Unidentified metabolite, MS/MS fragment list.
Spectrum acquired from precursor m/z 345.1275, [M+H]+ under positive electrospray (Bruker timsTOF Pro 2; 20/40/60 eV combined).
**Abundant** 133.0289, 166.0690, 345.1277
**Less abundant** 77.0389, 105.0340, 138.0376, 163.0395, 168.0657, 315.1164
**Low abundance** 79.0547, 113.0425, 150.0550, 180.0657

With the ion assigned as [M+H]+, the free molecule has mass 345.1275 - 1.0073 = 344.1202.
Tolerance 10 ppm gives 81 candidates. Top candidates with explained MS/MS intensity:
C11H20N8OS2 +0.2 ppm, 100%
C15H21FN2O4S -1.1 ppm, 100%
C18H20N2O3S +2.2 ppm, 100%
Equal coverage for C18H20N2O3S and C11H20N8OS2 in the MS/MS; the formula we report is C18H20N2O3S (+2.2 ppm, RDBE 10).
With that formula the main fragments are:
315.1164 C17H19N2O2S+, loss of formaldehyde (CH2O)
166.0690 C9H12NS+, loss of C9H9NO3
163.0395 C9H7O3+, loss of C9H14N2S
133.0289 C8H5O2+, loss of C10H16N2OS
77.0389 C6H5+, loss of C12H16N2O3S; phenyl
Substructure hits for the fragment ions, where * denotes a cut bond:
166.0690 *CCc1nc2c(s1)CCCC2
163.0395 *C(=O)c1ccc2c(c1)COCO2
133.0289 *c1ccc2c(c1)COCO2
Correct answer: O=C(NCCc1nc2c(s1)CCCC2)c1ccc2c(c1)COCO2 with formula C18H20N2O3S
